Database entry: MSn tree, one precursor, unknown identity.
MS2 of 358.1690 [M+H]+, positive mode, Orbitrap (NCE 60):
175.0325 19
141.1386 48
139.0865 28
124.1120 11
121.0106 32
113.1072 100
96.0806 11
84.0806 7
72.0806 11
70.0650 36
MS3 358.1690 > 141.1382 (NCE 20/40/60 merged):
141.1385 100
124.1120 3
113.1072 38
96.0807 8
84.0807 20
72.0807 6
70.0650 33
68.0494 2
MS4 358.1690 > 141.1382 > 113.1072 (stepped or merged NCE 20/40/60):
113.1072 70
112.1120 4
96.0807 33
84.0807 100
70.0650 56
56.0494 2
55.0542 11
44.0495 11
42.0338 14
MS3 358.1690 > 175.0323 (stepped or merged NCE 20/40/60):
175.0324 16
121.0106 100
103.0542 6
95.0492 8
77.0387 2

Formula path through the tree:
C18H24N5OS+ -(C10H7N3OS)-> C8H17N2+ -(C2H4)-> C6H13N2+
C18H24N5OS+ -(C9H17N3O)-> C9H7N2S+
{"formula": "C18H23N5OS", "smiles": "O=C(NCc1nnc(-c2ccccc2)s1)N1CCC(N2CCCC2)C1"}
